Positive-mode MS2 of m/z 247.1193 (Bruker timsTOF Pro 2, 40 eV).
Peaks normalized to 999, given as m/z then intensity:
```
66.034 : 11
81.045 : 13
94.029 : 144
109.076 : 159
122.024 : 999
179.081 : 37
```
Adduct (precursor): [M+H]+. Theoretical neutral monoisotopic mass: 246.1117. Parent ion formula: C12H15N4O2+. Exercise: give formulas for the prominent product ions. 179.081 C9H11N2O2+; 122.024 C6H4NO2+; 109.076 C6H9N2+; 94.029 C5H4NO+. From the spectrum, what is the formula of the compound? C12H14N4O2. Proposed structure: c1(C(=O)NCCCn2cccn2)ccc(O)nc1.
